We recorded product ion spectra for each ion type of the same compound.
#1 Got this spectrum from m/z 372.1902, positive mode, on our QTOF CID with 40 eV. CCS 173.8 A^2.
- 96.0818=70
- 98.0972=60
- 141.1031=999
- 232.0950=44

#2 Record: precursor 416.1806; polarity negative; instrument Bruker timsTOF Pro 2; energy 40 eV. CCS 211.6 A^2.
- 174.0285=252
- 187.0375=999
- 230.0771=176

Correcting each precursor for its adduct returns 371.1829 from 372.1902 as [M+H]+; 371.1824 from 416.1806 as [M+HCOO]-.
{"formula": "C18H24F3N3O2", "fragments": "from the [M+HCOO]- precursor, 187.0375 C9H6F3O-", "smiles": "C(F)(F)(F)c1ccc(C2CN(C(=O)NCC3CCCNC3)CCO2)cc1"}
